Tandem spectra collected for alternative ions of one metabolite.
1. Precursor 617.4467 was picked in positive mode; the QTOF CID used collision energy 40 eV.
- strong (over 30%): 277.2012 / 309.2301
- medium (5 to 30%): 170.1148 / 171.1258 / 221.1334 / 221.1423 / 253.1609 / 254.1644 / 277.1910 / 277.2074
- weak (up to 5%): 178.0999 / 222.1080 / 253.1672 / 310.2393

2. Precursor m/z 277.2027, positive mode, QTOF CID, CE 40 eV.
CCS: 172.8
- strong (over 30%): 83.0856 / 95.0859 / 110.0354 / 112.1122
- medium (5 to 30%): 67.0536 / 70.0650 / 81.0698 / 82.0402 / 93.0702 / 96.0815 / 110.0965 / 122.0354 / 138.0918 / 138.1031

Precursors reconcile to 308.2197 from 617.4467 as [2M+H]+, 308.2216 from 277.2027 as [M+H-CH3OH]+.
{"formula": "C16H28N4O2", "fragments": "from the [M+H-CH3OH]+ precursor, 112.1122 C7H14N+; 110.0354 C4H4N3O+; 95.0859 C7H11+; 83.0856 C6H11+; 70.0650 C4H8N+", "smiles": "COC1(C)CCCN(C(=O)Nc2cnn(C(C)(C)C)c2)CC1"}
